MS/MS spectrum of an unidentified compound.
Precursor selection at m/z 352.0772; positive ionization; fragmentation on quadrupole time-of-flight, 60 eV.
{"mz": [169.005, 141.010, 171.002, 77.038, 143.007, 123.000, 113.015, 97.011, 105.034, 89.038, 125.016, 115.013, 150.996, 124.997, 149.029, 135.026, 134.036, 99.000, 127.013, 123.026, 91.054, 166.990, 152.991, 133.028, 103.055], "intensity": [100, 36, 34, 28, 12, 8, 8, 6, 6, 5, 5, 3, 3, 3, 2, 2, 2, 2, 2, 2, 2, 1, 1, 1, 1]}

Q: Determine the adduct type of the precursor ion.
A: [M+H]+
Q: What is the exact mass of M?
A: 351.0696
Q: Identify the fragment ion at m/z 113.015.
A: C6H6Cl+
Q: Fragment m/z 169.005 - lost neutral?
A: C9H13NOS
Q: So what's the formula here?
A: C17H18ClNO3S
Q: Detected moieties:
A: carboxylic acid, alcohol, tertiary amine, benzene ring, pyrrolidine, thiophene, aryl chloride
Q: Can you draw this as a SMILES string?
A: O=C(O)c1ccc(Cl)c(CN2CC(CO)C(c3ccsc3)C2)c1
